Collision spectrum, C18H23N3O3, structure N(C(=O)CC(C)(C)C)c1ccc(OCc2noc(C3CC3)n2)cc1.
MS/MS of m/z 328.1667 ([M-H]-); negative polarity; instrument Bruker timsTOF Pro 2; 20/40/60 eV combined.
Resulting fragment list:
m/z (Th) | abundance | Ion
--- | --- | ---
106.031 | 43 | C6H4NO-
109.044 | 75 | 
134.024 | 290 | C7H4NO2-
158.038 | 104 | C8H4N3O-
205.110 | 903 | C12H15NO2-
298.156 | 999 | C17H20N3O2-
